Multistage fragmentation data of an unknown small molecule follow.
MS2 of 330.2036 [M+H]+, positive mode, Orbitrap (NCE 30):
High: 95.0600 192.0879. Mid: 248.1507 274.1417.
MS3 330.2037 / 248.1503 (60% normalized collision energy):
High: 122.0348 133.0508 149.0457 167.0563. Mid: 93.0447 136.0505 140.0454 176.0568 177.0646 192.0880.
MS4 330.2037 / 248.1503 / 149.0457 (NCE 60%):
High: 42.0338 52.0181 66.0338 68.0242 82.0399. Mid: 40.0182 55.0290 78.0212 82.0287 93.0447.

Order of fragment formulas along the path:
C16H24N7O+, minus C4H6N2 gives C12H18N5O+, minus C6H13N gives C6H5N4O+
Which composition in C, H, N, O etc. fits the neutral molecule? C16H23N7O
Identify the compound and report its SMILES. COc1nc(N(C)Cc2cnn(C)c2)nc2c1cnn2C(C)(C)C
